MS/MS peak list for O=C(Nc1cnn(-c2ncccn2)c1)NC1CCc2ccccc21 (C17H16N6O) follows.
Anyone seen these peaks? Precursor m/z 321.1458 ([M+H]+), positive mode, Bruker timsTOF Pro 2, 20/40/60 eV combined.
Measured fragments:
117.070 100 C9H9+
188.057 89 C8H6N5O+
205.084 85 C8H9N6O+
115.055 27 C9H7+
321.147 16 C17H17N6O+
79.029 14 C4H3N2+
106.040 13
91.054 12 C7H7+
161.046 9
133.052 9 C6H5N4+
132.056 8
108.056 7
118.053 4 C7H6N2+
105.045 3
135.067 2 C6H7N4+
162.078 2 C7H8N5+
CCS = 180.0
